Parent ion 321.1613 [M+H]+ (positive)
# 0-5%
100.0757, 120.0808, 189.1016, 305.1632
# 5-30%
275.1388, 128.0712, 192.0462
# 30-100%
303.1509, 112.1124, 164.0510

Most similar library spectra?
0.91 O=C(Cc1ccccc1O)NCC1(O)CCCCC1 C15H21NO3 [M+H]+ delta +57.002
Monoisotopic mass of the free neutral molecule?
320.1536
Formula:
C17H21FN2O3
Top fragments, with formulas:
303.1509 C17H20FN2O2+; 275.1388 C15H19N2O3+; 192.0462 C10H7FNO2+; 164.0510 C9H7FNO+; 128.0712 C6H10NO2+; 112.1124 C7H14N+; 100.0757 C5H10NO+
Name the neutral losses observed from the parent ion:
H2O (water) to 303.1509
Molecular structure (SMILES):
CC(C)(O)CN(C(=O)CC1C(=O)Nc2c(F)cccc21)C1CC1
Library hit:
N-cyclopropyl-2-(7-fluoro-2-oxo-2,3-dihydro-1H-indol-3-yl)-N-(2-hydroxy-2-methylpropyl)acetamide
MS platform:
Bruker timsTOF Pro 2
Which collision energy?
20 eV
Collision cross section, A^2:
172.9
